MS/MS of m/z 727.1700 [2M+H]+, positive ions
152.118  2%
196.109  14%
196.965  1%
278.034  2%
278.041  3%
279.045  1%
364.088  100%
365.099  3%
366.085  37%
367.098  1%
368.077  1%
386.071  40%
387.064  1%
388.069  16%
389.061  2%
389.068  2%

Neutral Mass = 363.0808
Formula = C17H18ClN3O2S
Smiles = O=C(c1cc2c(Cl)cccc2s1)N1CCCC(N2CCNC2=O)C1
Name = 1-[1-(4-chloro-1-benzothiophene-2-carbonyl)piperidin-3-yl]imidazolidin-2-one
Instrument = Bruker timsTOF Pro 2
Collision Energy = 40 eV
Ccs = 252.9
